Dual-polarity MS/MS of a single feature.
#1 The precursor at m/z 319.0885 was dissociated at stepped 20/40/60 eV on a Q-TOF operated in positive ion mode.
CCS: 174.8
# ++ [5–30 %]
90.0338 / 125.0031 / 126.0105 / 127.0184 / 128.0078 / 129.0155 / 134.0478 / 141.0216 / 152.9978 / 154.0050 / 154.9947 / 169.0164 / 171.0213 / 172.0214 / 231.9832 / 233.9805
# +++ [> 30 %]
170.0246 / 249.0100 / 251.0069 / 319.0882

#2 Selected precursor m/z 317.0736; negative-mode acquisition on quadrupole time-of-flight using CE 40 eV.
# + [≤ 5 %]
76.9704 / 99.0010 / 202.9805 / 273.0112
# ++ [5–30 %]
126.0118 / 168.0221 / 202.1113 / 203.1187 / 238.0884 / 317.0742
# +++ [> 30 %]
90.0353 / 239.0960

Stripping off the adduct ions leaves 318.0812 from 319.0885 as [M+H]+, 318.0809 from 317.0736 as [M-H]-.
Question: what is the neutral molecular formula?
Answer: C13H19ClN2O3S
Question: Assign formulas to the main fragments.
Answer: from the [M-H]- precursor, 239.0960 C12H16ClN2O-, 203.1187 C12H15N2O-, 202.1113 C12H14N2O-, 126.0118 C6H5ClN-, 90.0353 C6H4N-
Question: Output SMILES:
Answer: O=S(C)(=O)Nc1cc(C(=O)NC(C)C(C)C)ccc1Cl
